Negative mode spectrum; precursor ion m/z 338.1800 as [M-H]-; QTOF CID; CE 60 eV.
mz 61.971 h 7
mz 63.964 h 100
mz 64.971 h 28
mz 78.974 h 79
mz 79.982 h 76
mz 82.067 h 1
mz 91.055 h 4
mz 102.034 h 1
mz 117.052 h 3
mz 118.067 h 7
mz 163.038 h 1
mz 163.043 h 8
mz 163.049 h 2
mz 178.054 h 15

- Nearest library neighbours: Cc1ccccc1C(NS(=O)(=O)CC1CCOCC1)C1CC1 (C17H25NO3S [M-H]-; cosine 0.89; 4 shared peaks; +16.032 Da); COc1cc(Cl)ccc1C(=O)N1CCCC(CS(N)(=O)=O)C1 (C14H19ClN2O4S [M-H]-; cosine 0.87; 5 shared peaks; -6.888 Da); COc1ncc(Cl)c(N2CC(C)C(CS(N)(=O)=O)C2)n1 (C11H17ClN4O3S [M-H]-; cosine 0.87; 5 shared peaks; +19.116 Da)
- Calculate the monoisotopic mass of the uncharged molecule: 339.1868
- Chemical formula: C18H29NO3S
- Fragmentation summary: 178.054 C6H12NO3S-, 79.982 H2NO2S-, 78.974 HNO2S-, 64.971 HO2S-, 63.964 O2S-
- What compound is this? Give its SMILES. Cc1ccccc1C(CC(C)C)NS(=O)(=O)CC1CCOCC1
